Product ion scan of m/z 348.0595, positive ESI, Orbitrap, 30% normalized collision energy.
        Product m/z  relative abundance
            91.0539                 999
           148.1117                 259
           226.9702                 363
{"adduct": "[M+H]+", "formula": "C17H18BrNO2", "rdbe": "9", "smiles": "CN(CCOC(=O)c1cccc(Br)c1)Cc1ccccc1", "name": "2-[benzyl(methyl)amino]ethyl 3-bromobenzoate"}
